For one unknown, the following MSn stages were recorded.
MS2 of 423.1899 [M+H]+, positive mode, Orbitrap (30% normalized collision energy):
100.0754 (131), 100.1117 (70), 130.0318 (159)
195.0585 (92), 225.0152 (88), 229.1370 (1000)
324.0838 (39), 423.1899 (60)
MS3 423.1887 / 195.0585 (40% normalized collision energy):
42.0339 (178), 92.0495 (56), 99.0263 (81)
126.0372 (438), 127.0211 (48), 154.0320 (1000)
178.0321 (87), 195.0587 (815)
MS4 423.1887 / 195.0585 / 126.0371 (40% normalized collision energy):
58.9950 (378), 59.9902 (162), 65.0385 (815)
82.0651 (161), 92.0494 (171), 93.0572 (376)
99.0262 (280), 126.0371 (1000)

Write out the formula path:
C20H31N4O2S2+, minus C11H20N2OS gives C9H11N2OS+, minus C3H3NO gives C6H8NS+
1. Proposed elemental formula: C20H30N4O2S2
2. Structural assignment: Cc1sc2nc(CSC(C)C(=O)NCCN3CCCC(C)C3)[nH]c(=O)c2c1C
